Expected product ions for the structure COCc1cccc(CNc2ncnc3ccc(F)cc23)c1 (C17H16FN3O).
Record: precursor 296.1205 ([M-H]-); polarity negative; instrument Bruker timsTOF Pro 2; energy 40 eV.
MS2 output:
strong (>30%): 160.0319 [C8H3FN3-]
medium (5-30%): 120.0260 147.0371 [C8H4FN2-] 149.0525 [C8H6FN2-] 296.1210 [C17H15FN3O-] 162.0469 [C8H5FN3-] 127.0307 [C8H3N2-]
weak (<5%): 265.1012 [C16H12FN3-] 264.0949 [C16H11FN3-] 249.0713 116.0507 [C8H6N-]
